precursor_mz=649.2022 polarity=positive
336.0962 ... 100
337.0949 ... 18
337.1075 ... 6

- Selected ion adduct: [2M+Na]+
- Which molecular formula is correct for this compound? C16H15N3O4
- Precursor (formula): C32H30N6NaO8+
- Which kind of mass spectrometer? Bruker timsTOF Pro 2
- Collision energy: 40 eV
- Collision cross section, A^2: 258.9
